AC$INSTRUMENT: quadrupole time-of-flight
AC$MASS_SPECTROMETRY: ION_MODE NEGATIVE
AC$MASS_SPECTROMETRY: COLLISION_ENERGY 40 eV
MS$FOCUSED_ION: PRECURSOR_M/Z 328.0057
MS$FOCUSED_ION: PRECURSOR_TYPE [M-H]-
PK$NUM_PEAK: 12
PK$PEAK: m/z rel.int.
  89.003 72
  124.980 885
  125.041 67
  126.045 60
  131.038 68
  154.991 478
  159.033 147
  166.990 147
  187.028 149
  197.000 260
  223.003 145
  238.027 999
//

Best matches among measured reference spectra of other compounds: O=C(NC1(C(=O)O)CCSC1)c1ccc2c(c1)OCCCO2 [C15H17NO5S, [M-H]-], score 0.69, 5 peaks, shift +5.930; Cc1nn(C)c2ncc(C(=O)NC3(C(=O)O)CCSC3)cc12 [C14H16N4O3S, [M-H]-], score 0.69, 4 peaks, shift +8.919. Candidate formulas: C13H10Cl2FN3O2 (-1.3 ppm), C9H13FNO7PS (-1.4 ppm), C13H12ClNO5S (+1.5 ppm), C9H12ClNO10 (-6.1 ppm), C10H16ClNO5S2 (-8.7 ppm); 94 CHNOPSFCl formulas within 10 ppm. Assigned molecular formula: C13H12ClNO5S. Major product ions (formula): 238.027 C11H9ClNO3-, 154.991 C7H4ClO2-, 124.980 C6H2ClO-. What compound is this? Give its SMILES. O=C(NC1(C(=O)O)CCSC1)c1cc(Cl)c2c(c1)OCO2.
